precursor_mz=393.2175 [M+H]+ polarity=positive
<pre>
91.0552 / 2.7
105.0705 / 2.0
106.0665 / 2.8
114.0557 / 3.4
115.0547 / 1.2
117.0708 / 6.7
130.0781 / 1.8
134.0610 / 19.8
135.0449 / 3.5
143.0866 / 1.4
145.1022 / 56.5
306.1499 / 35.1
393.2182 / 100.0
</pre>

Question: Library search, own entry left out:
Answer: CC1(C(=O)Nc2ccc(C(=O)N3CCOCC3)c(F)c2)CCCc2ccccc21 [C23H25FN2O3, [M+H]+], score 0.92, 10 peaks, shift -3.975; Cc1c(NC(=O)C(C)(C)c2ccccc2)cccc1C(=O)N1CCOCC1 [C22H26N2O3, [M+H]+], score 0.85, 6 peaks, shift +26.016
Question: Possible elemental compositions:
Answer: C24H28N2O3 (+0.6 ppm), C19H37ClN2S2 (+4.0 ppm), C17H33N2O6P (+6.6 ppm); 66 CHNOPSFCl formulas within 10 ppm
Question: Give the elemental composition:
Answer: C24H28N2O3
Question: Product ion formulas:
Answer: 306.1499 C20H20NO2+; 145.1022 C11H13+; 134.0610 C8H8NO+
Question: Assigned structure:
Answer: Cc1cc(C(=O)N2CCOCC2)ccc1NC(=O)C1(C)CCCc2ccccc21
Question: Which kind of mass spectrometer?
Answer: Bruker timsTOF Pro 2
Question: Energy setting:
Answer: 20/40/60 eV combined
Question: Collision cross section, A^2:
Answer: 203.9
